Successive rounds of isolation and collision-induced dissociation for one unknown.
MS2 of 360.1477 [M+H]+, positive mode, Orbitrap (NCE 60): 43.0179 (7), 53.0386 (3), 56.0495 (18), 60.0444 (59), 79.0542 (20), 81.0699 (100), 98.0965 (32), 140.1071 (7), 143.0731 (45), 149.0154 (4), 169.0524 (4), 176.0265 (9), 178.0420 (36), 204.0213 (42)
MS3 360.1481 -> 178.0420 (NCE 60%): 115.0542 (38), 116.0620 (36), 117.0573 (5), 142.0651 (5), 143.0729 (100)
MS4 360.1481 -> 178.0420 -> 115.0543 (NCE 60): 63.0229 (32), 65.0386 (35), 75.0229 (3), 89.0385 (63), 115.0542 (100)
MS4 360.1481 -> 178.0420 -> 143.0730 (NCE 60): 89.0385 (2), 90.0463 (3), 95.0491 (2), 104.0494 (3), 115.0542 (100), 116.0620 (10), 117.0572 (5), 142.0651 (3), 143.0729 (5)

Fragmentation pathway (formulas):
C19H23ClN3O2+ -(C9H14N2O2)-> C10H9ClN+ -(Cl)-> C10H9N+
Q: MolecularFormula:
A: C19H22ClN3O2
Q: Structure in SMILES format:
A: CC(=O)NC1CCC(NC(=O)c2cc(-c3ccc(Cl)cc3)c[nH]2)CC1
